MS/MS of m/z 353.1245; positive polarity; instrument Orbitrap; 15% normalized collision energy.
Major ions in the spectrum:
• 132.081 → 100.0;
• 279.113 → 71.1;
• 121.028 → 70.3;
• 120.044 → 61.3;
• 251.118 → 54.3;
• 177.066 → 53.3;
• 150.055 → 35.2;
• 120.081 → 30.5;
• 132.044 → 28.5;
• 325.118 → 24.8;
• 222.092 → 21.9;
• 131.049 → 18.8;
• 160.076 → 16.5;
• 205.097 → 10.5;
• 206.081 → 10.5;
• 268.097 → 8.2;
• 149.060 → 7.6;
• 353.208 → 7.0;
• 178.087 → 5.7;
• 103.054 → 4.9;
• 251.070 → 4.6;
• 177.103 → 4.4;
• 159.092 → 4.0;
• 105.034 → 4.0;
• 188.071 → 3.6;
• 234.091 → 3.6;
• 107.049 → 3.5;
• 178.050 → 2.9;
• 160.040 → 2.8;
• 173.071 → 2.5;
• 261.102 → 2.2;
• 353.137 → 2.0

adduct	[M+H]+
diagnostic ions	120.081 = phenylalanine immonium
formula	C18H16N4O4
smiles	O=C(Cn1nnc2ccccc2c1=O)NC(Cc1ccccc1)C(=O)O
name	(2S)-2-[[2-(4-oxo-1,2,3-benzotriazin-3-yl)acetyl]amino]-3-phenylpropanoic acid
